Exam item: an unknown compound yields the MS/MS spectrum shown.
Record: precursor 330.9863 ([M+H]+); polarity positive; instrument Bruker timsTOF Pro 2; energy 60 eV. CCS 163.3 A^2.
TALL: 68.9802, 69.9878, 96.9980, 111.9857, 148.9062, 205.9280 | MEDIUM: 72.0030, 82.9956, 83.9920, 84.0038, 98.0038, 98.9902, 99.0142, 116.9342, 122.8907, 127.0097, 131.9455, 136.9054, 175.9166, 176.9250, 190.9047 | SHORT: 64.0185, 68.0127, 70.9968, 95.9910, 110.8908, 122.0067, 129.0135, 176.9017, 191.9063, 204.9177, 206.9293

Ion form [M+H]+; neutral M computed as 330.9863 - 1.0073 = 329.9790.
Allowing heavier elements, C10H11BrN4O2S fits at +1.3 ppm (RDBE 7).
Observed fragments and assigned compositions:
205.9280 C5H5BrNOS+, loss of C5H7N3O
176.9250 C4H4BrNS+, loss of C6H8N3O2
175.9166 C4H3BrNS+, loss of C6H9N3O2
111.9857 C4H2NOS+, loss of C6H10BrN3O
98.9902 C4H3OS+, loss of C6H9BrN4O
96.9980 C4H3NS+, loss of C6H9BrN3O2
83.9920 C3H2NS+, loss of C7H10BrN3O2
We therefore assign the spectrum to COc1nsc(CNc2nnc(C3CC3)o2)c1Br, a compound of formula C10H11BrN4O2S.
